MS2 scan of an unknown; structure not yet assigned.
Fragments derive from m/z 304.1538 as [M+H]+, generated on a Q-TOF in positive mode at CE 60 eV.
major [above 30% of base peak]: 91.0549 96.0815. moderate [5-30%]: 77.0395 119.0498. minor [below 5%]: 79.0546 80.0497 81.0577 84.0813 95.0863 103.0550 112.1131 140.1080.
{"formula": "C17H21NO4", "smiles": "O=C(O)CCC1CCCN(C(=O)C2COc3ccccc32)C1"}
